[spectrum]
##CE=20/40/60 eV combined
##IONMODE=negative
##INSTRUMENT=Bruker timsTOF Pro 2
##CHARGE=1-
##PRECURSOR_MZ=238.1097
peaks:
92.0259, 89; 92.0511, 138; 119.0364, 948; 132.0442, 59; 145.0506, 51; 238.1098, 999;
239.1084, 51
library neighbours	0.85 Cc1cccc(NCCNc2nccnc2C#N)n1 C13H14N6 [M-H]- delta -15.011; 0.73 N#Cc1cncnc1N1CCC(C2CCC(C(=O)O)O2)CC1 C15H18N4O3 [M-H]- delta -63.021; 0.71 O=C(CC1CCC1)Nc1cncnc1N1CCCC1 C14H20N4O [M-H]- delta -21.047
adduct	[M-H]-
formula	C13H13N5
smiles	N#Cc1nccnc1NCCNc1ccccc1
